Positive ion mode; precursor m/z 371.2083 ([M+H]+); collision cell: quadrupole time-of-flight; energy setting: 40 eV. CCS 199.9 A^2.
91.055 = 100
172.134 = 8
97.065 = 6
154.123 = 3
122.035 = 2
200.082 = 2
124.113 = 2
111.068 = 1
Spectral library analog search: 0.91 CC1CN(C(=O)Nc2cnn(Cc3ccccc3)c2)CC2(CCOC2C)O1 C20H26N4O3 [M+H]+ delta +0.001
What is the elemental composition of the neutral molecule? C20H26N4O3
Which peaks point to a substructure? 91.055 = benzyl/tropylium
Functional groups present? urea, benzene ring, morpholine, pyrazole
What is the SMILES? CC1CN(C(=O)Nc2cnn(Cc3ccccc3)c2)CC2(CCOCC2)O1
